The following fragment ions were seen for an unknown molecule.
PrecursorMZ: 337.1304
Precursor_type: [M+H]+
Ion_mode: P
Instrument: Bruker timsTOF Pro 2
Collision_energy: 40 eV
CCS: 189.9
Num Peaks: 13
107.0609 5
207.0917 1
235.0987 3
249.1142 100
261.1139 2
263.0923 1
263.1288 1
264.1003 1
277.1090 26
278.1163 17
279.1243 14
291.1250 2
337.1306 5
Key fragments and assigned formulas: 279.1243 C16H15N4O+, 277.1090 C16H13N4O+, 249.1142 C15H13N4+. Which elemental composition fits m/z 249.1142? C15H13N4+. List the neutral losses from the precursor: C2H4O2 (acetic acid) to 277.1090. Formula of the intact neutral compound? C18H16N4O3. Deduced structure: c1c(C=Cc2nccc(-c3cnn(C)c3)n2)cccc1OCC(=O)O.
